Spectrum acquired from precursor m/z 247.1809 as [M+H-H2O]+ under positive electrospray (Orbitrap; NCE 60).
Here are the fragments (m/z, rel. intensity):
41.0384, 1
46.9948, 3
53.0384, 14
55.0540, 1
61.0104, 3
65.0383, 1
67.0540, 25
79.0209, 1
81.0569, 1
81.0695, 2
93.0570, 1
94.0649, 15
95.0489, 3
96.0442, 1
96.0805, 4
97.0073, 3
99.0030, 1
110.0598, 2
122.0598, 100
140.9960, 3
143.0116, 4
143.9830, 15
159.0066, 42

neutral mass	264.1838
precursor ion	C15H23N2O+
fragments	122.0598 C7H8NO+; 96.0805 C6H10N+; 95.0489 C6H7O+; 94.0649 C6H8N+; 67.0540 C5H7+; 53.0384 C4H5+
formula	C15H24N2O2
rdbe	5
groups	amide; alcohol
smiles	c1(C)ccc(C(=O)NCC2(O)CCCCCC2)n1C
